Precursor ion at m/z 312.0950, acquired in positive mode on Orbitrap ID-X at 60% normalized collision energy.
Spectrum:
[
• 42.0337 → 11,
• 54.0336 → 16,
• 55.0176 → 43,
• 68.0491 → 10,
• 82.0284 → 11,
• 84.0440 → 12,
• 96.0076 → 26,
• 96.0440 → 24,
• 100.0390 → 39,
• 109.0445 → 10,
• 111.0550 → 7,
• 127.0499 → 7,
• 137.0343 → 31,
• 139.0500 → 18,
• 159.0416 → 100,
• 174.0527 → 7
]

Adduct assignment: [M+H]+. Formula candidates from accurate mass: C14H12F3N3O2 (-1.4 ppm), C17H11F2N3O (+2.3 ppm), C10H19FN3O3PS (+2.7 ppm); 25 CHNOPSFCl formulas within 5 ppm. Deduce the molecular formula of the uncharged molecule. C14H12F3N3O2. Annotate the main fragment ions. 159.0416 C8H6F3+; 139.0500 C6H7N2O2+; 137.0343 C6H5N2O2+; 109.0445 C7H6F+; 42.0337 C2H4N+. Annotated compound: 2-METHOXY-N-{[4-(TRIFLUOROMETHYL)PHENYL]METHYL}PYRIMIDINE-5-CARBOXAMIDE. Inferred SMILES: COc1ncc(C(=O)NCc2ccc(C(F)(F)F)cc2)cn1.
